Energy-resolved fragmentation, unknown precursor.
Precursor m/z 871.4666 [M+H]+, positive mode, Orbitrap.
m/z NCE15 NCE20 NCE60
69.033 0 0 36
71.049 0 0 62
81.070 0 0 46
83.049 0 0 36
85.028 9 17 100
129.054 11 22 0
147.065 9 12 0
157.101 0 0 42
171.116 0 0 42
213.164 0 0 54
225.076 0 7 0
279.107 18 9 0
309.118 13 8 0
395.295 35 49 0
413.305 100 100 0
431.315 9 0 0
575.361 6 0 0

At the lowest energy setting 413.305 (C27H41O3+) is the base peak; at the highest, 85.028 (C4H5O2+) is.
MS2 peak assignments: 413.305 C27H41O3+, 395.295 C27H39O2+, 147.065 C6H11O4+, 129.054 C6H9O3+, 85.028 C4H5O2+, 83.049 C5H7O+, 81.070 C6H9+, 71.049 C4H7O+. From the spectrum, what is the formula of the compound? C44H70O17. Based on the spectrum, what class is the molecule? Steroids and steroid derivatives. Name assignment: 17-Hydroxy sprengerinin C. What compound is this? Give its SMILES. CC1CCC2(OC1)OC1CC3C4CC=C5CC(OC6OC(CO)C(OC7OCC(O)C(O)C7O)C(O)C6OC6OC(C)C(O)C(O)C6O)CCC5(C)C4CCC3(C)C1(O)C2C.
